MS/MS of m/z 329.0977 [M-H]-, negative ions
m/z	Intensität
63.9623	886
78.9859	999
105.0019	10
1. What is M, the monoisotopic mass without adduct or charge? 330.1050
2. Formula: C14H19FN2O4S
3. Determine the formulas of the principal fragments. 78.9859 CH3O2S-, 63.9623 O2S-
4. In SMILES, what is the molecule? O=C(O)CS(=O)(=O)CCN1CCN(c2ccc(F)cc2)CC1
5. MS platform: Orbitrap ID-X
6. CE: NCE 60
